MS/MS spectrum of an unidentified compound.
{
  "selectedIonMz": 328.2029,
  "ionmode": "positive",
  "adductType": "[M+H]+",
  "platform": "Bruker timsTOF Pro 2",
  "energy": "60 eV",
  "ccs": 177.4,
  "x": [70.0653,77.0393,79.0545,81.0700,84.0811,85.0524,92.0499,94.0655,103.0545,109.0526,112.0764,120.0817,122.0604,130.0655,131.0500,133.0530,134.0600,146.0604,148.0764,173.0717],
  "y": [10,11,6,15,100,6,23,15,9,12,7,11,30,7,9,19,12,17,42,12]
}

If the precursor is [M+H]+, then M = 328.2029 - 1.0073 = 327.1956 Da.
The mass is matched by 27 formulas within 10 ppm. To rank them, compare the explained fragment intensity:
C19H25N3O2 +2.9 ppm, 100%
C12H22FN9O +7.6 ppm, 97%
C14H26ClN7 +5.5 ppm, 95%
C16H26FN3O3 -0.6 ppm, 88%
C17H30NO3P -2.2 ppm, 88%
C19H25N3O2 was retained as the molecular formula: +2.9 ppm, RDBE 9, best fragment agreement.
The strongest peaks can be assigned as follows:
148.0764 C9H10NO+, loss of C10H16N2O
133.0530 C8H7NO+, loss of C11H19N2O
122.0604 C7H8NO+, loss of C12H18N2O
92.0499 C6H6N+, loss of C13H20N2O2
84.0811 C5H10N+, loss of C14H16N2O2
Possible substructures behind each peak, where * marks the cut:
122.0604 *COc1cccc(N*)c1
92.0499 *Nc1cccc(*)c1
Taken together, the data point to N#CC1CCCC(Nc2cccc(OCC(=O)N3CCCC3)c2)C1 (C19H25N3O2).
